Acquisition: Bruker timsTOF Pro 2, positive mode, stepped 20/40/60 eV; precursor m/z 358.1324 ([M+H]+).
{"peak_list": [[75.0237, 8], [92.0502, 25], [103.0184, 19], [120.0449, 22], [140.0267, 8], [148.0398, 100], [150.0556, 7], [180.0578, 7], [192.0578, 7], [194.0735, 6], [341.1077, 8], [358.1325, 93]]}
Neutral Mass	357.1244
Precursor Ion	C19H21ClN3O2+
Fragments	148.0398 C8H6NO2+; 120.0449 C7H6NO+; 92.0502 C6H6N+
Formula	C19H20ClN3O2
Rdbe	11
Groups	amide; aniline nitrogen; benzene ring; pyrrolidine; aryl chloride
Smiles	NC(=O)c1cccc(C(=O)NCC2CCN(c3ccc(Cl)cc3)C2)c1
Name	N1-{[1-(4-chlorophenyl)pyrrolidin-3-yl]methyl}benzene-1,3-dicarboxamide
